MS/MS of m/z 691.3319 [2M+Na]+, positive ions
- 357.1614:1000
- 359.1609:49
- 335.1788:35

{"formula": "C18H26N2O2S", "instrument": "Bruker timsTOF Pro 2", "collision_energy": "20/40/60 eV combined", "ccs": "253.5"}
